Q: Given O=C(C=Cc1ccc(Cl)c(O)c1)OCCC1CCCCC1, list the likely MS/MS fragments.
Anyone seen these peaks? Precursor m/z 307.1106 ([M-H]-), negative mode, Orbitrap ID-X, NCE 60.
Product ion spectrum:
117.0341	24	C8H5O-
153.0103	32	C8H6ClO-
178.9896	24	C9H4ClO2-
197.0001	100	C9H6ClO3-
307.1091	17	C17H20ClO3-
